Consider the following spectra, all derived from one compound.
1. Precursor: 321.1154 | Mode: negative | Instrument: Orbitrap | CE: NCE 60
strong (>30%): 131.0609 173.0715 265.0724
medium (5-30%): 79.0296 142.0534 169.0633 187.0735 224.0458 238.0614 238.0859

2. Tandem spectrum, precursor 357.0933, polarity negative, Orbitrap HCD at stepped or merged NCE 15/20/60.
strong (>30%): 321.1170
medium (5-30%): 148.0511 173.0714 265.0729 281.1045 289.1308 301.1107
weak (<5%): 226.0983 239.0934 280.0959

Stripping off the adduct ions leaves 322.1227 from 321.1154 as [M-H]-; 322.1239 from 357.0933 as [M+Cl]-.
{"formula": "C15H16F2N4O2", "fragments": "from the [M-H]- precursor, 265.0724 C14H9N4O2-; 173.0715 C10H9N2O-; 142.0534 C9H6N2-; 131.0609 C8H7N2-; 79.0296 C4H3N2-", "smiles": "CC(=O)Nc1cc(C(=O)Nc2cnn(C)c2C(F)F)ccc1C", "name": "N-[5-(difluoromethyl)-1-methyl-1H-pyrazol-4-yl]-3-acetamido-4-methylbenzamide"}
